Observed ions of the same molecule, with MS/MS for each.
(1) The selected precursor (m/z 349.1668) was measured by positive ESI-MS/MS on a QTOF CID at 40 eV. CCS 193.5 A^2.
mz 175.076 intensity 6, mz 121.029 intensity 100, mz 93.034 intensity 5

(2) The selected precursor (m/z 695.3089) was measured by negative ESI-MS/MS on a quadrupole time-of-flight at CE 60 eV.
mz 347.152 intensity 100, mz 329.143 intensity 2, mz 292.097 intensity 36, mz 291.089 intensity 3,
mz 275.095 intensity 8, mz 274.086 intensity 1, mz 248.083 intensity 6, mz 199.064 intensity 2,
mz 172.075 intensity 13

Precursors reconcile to 348.1595 from 349.1668 as [M+H]+, 348.1581 from 695.3089 as [2M-H]-.
Q: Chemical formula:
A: C20H20N4O2
Q: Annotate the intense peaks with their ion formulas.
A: from the [2M-H]- precursor, 347.152 C20H19N4O2-; 275.095 C16H11N4O-; 248.083 C15H10N3O-; 172.075 C11H10NO-
Q: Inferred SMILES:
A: c1(C(=O)Nc2ccccc2-c2nc(C)n[nH]2)ccc(OCC2CC2)cc1
